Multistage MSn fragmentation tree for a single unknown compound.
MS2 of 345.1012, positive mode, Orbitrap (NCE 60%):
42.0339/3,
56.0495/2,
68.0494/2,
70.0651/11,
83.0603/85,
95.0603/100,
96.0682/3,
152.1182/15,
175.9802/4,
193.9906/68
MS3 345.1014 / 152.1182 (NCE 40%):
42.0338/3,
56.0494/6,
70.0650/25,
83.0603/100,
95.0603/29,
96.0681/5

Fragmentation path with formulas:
C16H17N4O3S+, minus C8H3NO3S gives C8H14N3+
1. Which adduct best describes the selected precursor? [M+H]+
2. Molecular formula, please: C16H16N4O3S
3. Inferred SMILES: Cn1nccc1CN(C(=O)c1cc2scc(C(=O)O)c2[nH]1)C1CC1
